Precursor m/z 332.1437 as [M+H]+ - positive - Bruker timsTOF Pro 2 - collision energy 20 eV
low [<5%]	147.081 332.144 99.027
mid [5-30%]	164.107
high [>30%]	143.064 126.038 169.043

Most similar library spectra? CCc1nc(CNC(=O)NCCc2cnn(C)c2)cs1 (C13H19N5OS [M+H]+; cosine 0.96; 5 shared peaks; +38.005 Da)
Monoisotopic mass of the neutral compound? 331.1354
Proposed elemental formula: C17H21N3O2S
Assigned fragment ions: 169.043 C7H9N2OS+, 164.107 C10H14NO+, 147.081 C10H11O+, 143.064 C6H11N2S+, 126.038 C6H8NS+
Neutral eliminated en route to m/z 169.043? C10H13NO
Top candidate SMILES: CCc1cnc(CNC(=O)NC2COc3c(C)cccc3C2)s1
